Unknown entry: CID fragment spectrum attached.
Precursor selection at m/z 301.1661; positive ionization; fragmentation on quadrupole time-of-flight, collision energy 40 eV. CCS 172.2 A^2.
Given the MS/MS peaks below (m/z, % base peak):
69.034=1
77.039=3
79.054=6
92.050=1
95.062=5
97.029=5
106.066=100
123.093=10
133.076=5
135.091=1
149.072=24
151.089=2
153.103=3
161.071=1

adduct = [M+H]+
formula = C16H20N4O2
smiles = O=C(NCc1ncccc1C)C1CCOC1c1cnn(C)c1
name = (2S,3S)-2-(1-methyl-1H-pyrazol-4-yl)-N-[(3-methylpyridin-2-yl)methyl]oxolane-3-carboxamide
